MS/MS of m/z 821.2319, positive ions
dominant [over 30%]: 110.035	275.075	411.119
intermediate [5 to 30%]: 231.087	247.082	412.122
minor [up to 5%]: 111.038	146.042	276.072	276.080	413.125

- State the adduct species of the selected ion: [2M+H]+
- Molecular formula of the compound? C17H14F4N6O2
- Moieties: amide; benzene ring; pyrrolidine; trifluoromethyl; aryl fluoride
- Structure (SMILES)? Cn1cnc(C(=O)N2CCC(c3nc(-c4cccc(F)c4)no3)(C(F)(F)F)C2)n1
- MS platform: Bruker timsTOF Pro 2
- Which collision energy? 60 eV
- CCS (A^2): 252.4
